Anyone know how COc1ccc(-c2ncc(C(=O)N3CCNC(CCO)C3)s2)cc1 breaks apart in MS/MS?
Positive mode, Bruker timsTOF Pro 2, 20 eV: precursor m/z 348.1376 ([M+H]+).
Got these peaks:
mzs: [85.076,113.108,190.033,192.049,218.028,236.038,261.070,348.138]
intensities: [2.1,6.4,5.8,3.0,100.0,12.6,2.7,59.4]
annotation: ["C4H9N2+","C6H13N2+","C10H8NOS+","C10H10NOS+","C11H8NO2S+",null,"C13H13N2O2S+","C17H22N3O3S+"]
CCS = 193.4
